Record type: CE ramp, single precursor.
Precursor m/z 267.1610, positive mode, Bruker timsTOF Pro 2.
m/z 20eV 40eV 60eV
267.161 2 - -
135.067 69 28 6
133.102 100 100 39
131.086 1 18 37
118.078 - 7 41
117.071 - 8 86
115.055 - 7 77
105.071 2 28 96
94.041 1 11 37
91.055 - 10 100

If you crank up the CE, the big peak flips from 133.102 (C10H13+) to 91.055 (C7H7+).
- Selected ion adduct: [M+H]+
- Annotate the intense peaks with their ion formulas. 135.067 C6H7N4+, 133.102 C10H13+, 131.086 C10H11+, 118.078 C9H10+, 117.071 C9H9+, 115.055 C9H7+, 105.071 C8H9+, 91.055 C7H7+
- Assigned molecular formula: C16H18N4
- Proposed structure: N(C)(c1cnc(C#N)cn1)C(C)c1ccc(C)cc1C
